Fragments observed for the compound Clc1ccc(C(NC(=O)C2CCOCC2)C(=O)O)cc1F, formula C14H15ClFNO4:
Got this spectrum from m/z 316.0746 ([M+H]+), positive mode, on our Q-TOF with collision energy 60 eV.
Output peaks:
HIGH (30-100%):
95.030 [C6H4F+] 131.006 [C6H5ClF+] 67.055 [C5H7+] 158.018 [C7H6ClFN+] 85.065 [C5H9O+]
MID (5-30%):
159.002 [C7H5ClFO+] 111.000 152.028
Ion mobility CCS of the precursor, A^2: 172.3
